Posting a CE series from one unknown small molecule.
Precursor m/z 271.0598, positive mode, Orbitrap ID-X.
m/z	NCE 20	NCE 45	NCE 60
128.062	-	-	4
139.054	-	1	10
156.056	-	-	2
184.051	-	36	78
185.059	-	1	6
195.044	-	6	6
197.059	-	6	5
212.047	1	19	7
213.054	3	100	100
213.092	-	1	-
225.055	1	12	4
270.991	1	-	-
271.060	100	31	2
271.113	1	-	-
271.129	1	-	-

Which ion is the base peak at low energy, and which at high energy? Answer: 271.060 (C15H11O5+) and 213.054 (C13H9O3+), respectively.
Name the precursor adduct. [M+H]+
Fragment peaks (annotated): 225.055 C14H9O3+; 213.054 C13H9O3+; 212.047 C13H8O3+; 184.051 C12H8O2+
Write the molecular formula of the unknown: C15H10O5
Structure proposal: O=C(O)COc1ccc2c(=O)c3ccccc3oc2c1
